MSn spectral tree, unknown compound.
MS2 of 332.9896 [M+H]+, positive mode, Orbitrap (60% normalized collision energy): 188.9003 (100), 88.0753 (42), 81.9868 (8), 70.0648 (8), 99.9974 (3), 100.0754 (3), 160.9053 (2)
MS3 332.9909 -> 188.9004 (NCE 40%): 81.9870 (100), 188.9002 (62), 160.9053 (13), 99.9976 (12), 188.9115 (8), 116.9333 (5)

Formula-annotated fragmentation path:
C11H14BrN2O3S+ -(C6H12N2O2)-> C5H2BrOS+
Question: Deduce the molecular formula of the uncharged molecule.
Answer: C11H13BrN2O3S
Question: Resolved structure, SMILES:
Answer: N1(C(=O)CNC(=O)c2csc(Br)c2)CCOCC1
